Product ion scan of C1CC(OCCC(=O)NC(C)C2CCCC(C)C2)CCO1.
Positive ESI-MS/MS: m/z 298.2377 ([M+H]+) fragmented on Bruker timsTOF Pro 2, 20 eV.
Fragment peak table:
m/z 90.055 I 78 = C3H8NO2+
m/z 102.055 I 133 = C4H8NO2+
m/z 196.170 I 68 = C12H22NO+
m/z 214.181 I 999 = C12H24NO2+
m/z 226.180 I 766 = C13H24NO2+
m/z 298.238 I 383 = C17H32NO3+
